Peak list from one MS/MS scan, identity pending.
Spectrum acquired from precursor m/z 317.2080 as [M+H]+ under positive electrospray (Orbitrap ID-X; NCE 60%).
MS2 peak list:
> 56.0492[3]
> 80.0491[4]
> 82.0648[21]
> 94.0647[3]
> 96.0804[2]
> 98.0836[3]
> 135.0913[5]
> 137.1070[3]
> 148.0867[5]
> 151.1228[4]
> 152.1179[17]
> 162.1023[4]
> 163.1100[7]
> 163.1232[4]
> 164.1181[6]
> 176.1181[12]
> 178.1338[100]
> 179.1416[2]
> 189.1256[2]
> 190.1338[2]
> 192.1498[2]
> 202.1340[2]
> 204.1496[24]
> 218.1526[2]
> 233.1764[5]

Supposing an [M+H]+ ion, M works out to 317.2080 - 1.0073 = 316.2007 Da.
Got 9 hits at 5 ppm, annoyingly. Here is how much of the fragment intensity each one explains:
C16H32N2S2 +0.1 ppm, 17%
C16H24N6O -1.4 ppm, 96%
C11H24F4N6 +2.7 ppm, 5%
C15H28N2O5 +2.9 ppm, 17%
C13H25FN6O2 -5.0 ppm, 76%
Fragment-based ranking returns C16H24N6O; error = -1.4 ppm, RDBE = 8.
Given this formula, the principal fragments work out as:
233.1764 C13H21N4+, loss of C3H4N2O
204.1496 C12H18N3+, loss of C4H7N3O
178.1338 C10H16N3+, loss of C6H9N3O
176.1181 C10H14N3+, loss of C6H11N3O
164.1181 C9H14N3+, loss of C7H11N3O
163.1100 C9H13N3+, loss of C7H12N3O
152.1179 C8H14N3+, loss of C8H11N3O
148.0867 C8H10N3+, loss of C8H15N3O
82.0648 C5H8N+, loss of C11H17N5O
ID: CCc1c(C)nc(C)nc1N1CCN(Cc2nnc(C)o2)CC1  FORMULA: C16H24N6O
